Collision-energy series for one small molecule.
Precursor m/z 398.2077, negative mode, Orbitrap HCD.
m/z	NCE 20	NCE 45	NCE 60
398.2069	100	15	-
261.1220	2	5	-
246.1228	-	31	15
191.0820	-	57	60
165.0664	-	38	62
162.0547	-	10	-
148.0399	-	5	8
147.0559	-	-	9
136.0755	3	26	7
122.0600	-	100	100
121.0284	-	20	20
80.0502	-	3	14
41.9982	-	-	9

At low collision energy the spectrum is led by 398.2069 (C22H28N3O4-); at high energy, 122.0600 (C7H8NO-) takes over.
Q: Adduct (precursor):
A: [M-H]-
Q: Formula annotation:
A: C22H29N3O4
Q: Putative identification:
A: EiM08-38956
Q: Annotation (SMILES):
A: COc1ccc(CN2CCC(NC(=O)c3c(C)cc(C)[nH]c3=O)CC2)cc1OC
